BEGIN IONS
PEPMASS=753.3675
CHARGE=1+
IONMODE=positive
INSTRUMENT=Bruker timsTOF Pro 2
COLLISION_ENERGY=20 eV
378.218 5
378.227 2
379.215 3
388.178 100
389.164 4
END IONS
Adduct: [2M+Na]+
Formula: C17H27N5O2S
Precursor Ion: C34H54N10NaO4S2+
